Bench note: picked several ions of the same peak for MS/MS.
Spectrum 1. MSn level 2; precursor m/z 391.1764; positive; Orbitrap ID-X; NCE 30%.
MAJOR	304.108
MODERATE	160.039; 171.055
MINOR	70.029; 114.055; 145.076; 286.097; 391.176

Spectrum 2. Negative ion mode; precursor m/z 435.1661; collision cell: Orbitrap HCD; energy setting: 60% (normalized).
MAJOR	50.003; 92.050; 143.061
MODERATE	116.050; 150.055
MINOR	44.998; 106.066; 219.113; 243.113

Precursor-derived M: 390.1691 from 391.1764 as [M+H]+; 390.1679 from 435.1661 as [M+HCOO]-.
Formula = C22H22N4O3
Fragments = from the [M+H]+ precursor, 304.108 C18H14N3O2+, 171.055 C10H7N2O+, 160.039 C9H6NO2+, 114.055 C5H8NO2+
Smiles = O=C(c1cccc(NC(=O)c2cnn(-c3ccccc3)c2)c1C)N1CCOCC1
